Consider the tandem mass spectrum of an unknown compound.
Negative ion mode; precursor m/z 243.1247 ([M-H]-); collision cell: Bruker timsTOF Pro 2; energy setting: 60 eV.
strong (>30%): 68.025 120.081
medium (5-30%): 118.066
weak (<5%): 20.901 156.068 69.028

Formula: C13H16N4O
Groups: amide, benzene ring
Smiles: n1cncn1C(C)C(=O)Nc1ccc(C)c(C)c1
